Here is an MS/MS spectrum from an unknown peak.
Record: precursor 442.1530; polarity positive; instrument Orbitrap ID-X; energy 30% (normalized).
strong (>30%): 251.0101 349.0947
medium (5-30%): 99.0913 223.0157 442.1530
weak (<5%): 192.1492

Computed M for [M+H]+: 442.1530 - 1.0073 = 441.1457
We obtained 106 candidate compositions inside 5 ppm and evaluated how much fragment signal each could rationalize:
C16H23F4N5O3S -0.1 ppm, 100%
C23H24ClN3O4 +0.4 ppm, 100%
C18H21F2N5O6 -0.6 ppm, 100%
C14H17F6N9O -0.7 ppm, 100%
C22H24N3O5P +0.8 ppm, 100%
Product-ion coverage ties C23H24ClN3O4 with C18H21F2N5O6; formula assigned as C23H24ClN3O4 (+0.4 ppm, RDBE 13).
Candidate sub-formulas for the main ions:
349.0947 C17H18ClN2O4+, loss of C6H7N
251.0101 C12H8ClO4+, loss of C11H17N3
223.0157 C11H8ClO3+, loss of C12H17N3O
192.1492 C11H18N3+, loss of C12H7ClO4
99.0913 C5H11N2+, loss of C18H14ClNO4
Portions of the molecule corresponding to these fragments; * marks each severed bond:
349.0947 *CN1CCN(C(=O)Cc2c(C)c3cc(Cl)c(O)cc3oc2=O)CC1
251.0101 *C(=O)Cc1c(C)c2cc(Cl)c(O)cc2oc1=O
223.0157 *Cc1c(C)c2cc(Cl)c(O)cc2oc1=O
192.1492 *N1CCN(CCc2ccccn2)CC1
The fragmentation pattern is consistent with Cc1c(CC(=O)N2CCN(CCc3ccccn3)CC2)c(=O)oc2cc(O)c(Cl)cc12, formula C23H24ClN3O4.
